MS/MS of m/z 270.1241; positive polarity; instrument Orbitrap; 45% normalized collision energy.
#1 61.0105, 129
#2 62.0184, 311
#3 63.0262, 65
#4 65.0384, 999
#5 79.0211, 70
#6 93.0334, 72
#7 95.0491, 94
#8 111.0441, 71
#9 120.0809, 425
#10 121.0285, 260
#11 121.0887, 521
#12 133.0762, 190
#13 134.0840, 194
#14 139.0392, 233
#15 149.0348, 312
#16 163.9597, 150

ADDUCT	[M+H]+
FORMULA	C15H15N3O2
FRAGMENTS	149.0348 C7H5N2O2+; 121.0887 C8H11N+; 120.0809 C8H10N+
SMILES	N(=Nc1ccc(C(=O)O)cc1)c1ccc(N(C)C)cc1
